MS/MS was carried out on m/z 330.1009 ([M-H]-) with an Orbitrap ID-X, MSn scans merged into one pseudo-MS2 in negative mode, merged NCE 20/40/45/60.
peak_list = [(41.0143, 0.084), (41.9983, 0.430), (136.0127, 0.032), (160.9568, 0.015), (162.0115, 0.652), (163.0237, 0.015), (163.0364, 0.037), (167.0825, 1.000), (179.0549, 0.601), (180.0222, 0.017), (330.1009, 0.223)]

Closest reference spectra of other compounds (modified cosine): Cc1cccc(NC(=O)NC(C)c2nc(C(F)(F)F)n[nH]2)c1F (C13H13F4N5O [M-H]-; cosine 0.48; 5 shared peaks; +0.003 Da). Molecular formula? C17H18ClN3O2. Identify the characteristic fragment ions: 41.9983 = cyanate. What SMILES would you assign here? O=C(NC1(C(N)=O)CCCCC1)c1ccc(Cl)c2ncccc12. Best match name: N-(1-carbamoylcyclohexyl)-8-chloroquinoline-5-carboxamide.
